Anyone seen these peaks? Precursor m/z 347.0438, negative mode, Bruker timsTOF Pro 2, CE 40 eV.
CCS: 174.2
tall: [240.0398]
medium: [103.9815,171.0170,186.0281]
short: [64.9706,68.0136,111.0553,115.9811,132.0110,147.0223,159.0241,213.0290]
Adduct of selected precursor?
[M-H]-
Formula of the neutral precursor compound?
C12H11F3N4O3S
Molecular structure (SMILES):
CN1CCC(c2nc(-c3ccnc(C(F)(F)F)c3)no2)S1(=O)=O
